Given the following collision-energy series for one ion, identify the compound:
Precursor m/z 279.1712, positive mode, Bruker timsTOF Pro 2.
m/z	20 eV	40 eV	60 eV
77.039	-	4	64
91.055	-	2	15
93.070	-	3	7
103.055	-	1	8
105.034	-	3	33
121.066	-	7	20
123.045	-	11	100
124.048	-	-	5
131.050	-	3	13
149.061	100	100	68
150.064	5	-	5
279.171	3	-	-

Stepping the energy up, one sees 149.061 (C9H9O2+) lose its lead to 123.045 (C7H7O2+).
1. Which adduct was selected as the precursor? [M+H]+
2. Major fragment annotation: 149.061 C9H9O2+, 131.050 C9H7O+, 123.045 C7H7O2+, 121.066 C8H9O+, 105.034 C7H5O+, 91.055 C7H7+, 77.039 C6H5+
3. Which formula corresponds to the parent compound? C15H22N2O3
4. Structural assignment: C1COC(CNCc2ccc3c(c2)OCCO3)CN1C
